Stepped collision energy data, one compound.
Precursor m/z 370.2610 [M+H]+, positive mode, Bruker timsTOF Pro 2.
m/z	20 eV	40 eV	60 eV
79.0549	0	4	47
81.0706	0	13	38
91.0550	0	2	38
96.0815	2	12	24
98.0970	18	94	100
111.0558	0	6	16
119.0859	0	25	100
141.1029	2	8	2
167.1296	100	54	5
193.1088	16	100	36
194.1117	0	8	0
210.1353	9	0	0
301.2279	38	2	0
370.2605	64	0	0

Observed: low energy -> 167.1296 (C8H15N4+) base peak; high energy -> 98.0970 (C6H12N+) base peak.
Question: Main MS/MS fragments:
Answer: 301.2279 C19H29N2O+; 193.1088 C9H13N4O+; 167.1296 C8H15N4+; 119.0859 C9H11+; 111.0558 C5H7N2O+; 98.0970 C6H12N+; 96.0815 C6H10N+; 91.0550 C7H7+
Question: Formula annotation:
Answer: C21H31N5O
Question: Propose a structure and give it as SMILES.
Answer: CCc1ccc(C(C)(C)CNC(=O)N2CCCC(Cn3ccnn3)C2)cc1
